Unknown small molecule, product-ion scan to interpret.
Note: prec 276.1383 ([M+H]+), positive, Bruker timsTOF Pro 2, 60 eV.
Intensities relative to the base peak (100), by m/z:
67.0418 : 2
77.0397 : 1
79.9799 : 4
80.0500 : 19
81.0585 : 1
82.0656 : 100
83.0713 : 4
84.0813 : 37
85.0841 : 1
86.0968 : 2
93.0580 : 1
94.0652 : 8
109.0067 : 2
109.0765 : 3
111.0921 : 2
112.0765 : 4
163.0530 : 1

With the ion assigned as [M+H]+, the free molecule has mass 276.1383 - 1.0073 = 275.1310.
17 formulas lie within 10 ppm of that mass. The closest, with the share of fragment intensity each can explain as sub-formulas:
C19H17NO 0.0 ppm, 95%
C9H15F2N7O +1.5 ppm, 96%
C11H21N3O3S +2.4 ppm, 99%
C12H14FN7 +5.6 ppm, 96%
C12H22NO4P +8.6 ppm, 97%
Only C11H21N3O3S explains m/z 111.0921, assigning it to C6H11N2+; C12H22NO4P does not.
Formula C11H21N3O3S matches the most product ion signal (+2.4 ppm, 3 rings plus double bonds).
Fragments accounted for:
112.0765 C6H10NO+, loss of C5H12N2O2S
109.0765 C6H9N2+, loss of C5H13NO3S
94.0652 C6H8N+, loss of C5H14N2O3S
84.0813 C5H10N+, loss of C6H12N2O3S; tetrahydropyridinium (piperidine type)
82.0656 C5H8N+, loss of C6H14N2O3S
80.0500 C5H6N+, loss of C6H16N2O3S
79.9799 H2NO2S+, loss of C11H20N2O
Substructure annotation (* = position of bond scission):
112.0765 *C(=O)NC1CCCC1
84.0813 *NC1CCCC1
82.0656 *NC1CCCC1
80.0500 *C1CCN(*)CC1
The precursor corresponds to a C11H21N3O3S species with structure C1CC(C(=O)NC2CCCC2)CCN1S(N)(=O)=O.
